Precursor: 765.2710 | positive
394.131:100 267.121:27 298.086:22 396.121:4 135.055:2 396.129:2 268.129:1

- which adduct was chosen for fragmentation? [2M+Na]+
- Predicted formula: C18H21N5O2S
- Functional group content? amide, thioether, benzene ring, morpholine, alkyne
- Molecular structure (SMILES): C#CCNC(=O)CSc1nnc(N2CCOCC2)n1-c1ccccc1C
- MS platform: Bruker timsTOF Pro 2
- Energy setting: 60 eV
- CCS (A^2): 271.1
